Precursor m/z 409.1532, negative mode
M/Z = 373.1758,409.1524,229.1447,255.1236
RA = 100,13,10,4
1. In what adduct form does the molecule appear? [M+Cl]-
2. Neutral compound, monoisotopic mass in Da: 374.1855
3. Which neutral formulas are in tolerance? C19H32FO2PS (-1.8 ppm), C21H30N2S2 (-3.3 ppm), C21H22N6O (-4.6 ppm); 35 CHNOPSFCl formulas within 5 ppm
4. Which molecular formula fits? C21H22N6O
5. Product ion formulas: 373.1758 C21H21N6O-, 255.1236 C14H15N4O-, 229.1447 C13H17N4-
6. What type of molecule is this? Benzene and substituted derivatives / N-phenylureas
7. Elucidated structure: CN1CCC(NC(=O)Nc2ccc(C#N)cc2)CC1c1nc2ccccc2[nH]1
8. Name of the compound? Glasdegib
9. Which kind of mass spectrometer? Orbitrap ID-X
10. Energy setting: 15% (normalized)
